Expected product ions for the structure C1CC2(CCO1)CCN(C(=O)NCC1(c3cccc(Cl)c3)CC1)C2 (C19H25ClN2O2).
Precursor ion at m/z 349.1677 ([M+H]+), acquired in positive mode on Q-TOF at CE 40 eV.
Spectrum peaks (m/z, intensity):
79.054[271] 81.070[179] 95.086[206] 107.086[204] 138.092[1000] 142.124[120] 150.092[216] 168.102[287]
CCS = 183.3
